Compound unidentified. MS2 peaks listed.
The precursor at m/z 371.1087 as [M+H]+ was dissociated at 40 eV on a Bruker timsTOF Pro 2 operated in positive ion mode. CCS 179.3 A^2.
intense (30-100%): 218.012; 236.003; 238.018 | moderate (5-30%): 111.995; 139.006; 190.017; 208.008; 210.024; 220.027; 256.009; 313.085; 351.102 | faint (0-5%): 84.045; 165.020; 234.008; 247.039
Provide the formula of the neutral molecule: C16H17ClF2N4O2. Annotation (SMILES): CCC1CN(C(=O)c2cnn(-c3ncccc3Cl)c2C(F)F)CC1O.
